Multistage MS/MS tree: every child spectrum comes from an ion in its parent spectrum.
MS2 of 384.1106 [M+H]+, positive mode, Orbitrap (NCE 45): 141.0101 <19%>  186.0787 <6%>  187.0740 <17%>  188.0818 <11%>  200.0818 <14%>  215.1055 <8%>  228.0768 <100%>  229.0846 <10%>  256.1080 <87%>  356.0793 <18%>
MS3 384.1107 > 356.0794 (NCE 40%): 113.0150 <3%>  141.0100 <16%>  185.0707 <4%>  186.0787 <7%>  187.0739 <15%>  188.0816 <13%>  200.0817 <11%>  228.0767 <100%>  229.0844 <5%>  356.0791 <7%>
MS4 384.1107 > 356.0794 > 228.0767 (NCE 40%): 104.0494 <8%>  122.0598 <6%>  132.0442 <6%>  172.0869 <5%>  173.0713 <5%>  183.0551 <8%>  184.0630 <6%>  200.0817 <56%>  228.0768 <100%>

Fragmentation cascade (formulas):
C20H19ClN3O3+ -(C2H4)-> C18H15ClN3O3+ -(C6H5ClO)-> C12H10N3O2+
1. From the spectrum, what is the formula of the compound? C20H18ClN3O3
2. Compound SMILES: c1(OCC(=O)Nc2cccc(-c3ccc(OCC)nn3)c2)ccc(Cl)cc1
